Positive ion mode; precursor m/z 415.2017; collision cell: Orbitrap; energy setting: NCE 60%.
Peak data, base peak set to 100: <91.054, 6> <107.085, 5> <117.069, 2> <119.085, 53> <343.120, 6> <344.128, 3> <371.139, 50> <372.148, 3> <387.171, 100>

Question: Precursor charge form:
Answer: [M]+
Question: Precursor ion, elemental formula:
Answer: C26H27N2O3+
Question: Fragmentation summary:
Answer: 387.171 C24H23N2O3+; 372.148 C23H20N2O3+; 371.139 C23H19N2O3+; 343.120 C22H17NO3+; 107.085 C8H11+; 91.054 C7H7+
Question: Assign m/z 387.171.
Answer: C24H23N2O3+
Question: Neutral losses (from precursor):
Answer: C2H4 (ethylene) to 387.171
Question: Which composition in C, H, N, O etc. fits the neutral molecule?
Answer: C26H27N2O3+
Question: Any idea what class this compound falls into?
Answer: Organoheterocyclic compounds > Benzopyrans > 1-benzopyrans
Question: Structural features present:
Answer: ester; aniline nitrogen; benzene ring
Question: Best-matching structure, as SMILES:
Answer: CCOC(=O)c1ccccc1-c1c2ccc(=[N+](C)C)cc-2oc2cc(N(C)C)ccc12
Question: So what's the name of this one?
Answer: tetramethylrhodamine ethyl ester(1+)
